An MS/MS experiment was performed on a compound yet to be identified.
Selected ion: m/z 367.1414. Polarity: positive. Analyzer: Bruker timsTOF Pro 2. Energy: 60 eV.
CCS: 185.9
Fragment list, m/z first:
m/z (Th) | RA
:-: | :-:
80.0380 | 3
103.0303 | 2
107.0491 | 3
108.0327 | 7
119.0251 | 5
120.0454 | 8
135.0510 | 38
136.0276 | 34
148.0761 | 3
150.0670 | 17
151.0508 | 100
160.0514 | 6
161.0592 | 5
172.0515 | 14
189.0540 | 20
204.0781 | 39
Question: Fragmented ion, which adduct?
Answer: [M+H]+
Question: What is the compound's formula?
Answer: C19H18N4O4
Question: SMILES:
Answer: COc1ccc(-c2noc(CCN3C(=O)C(C)Oc4ccccc43)n2)cn1
